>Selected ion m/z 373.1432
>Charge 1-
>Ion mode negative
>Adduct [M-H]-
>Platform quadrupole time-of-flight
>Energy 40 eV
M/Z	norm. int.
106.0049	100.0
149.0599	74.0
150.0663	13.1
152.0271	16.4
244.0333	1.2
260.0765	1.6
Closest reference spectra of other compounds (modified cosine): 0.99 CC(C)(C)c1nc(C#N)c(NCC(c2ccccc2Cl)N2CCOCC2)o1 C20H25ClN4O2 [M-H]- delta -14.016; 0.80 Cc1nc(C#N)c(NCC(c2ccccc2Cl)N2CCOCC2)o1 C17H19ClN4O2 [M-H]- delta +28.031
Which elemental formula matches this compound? C19H23ClN4O2
Major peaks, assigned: 152.0271 C8H7ClN-; 106.0049 C4N3O-
Which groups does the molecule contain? tertiary amine; nitrile; benzene ring; morpholine; aryl chloride
What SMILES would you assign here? CC(C)c1nc(C#N)c(NCC(c2ccccc2Cl)N2CCOCC2)o1
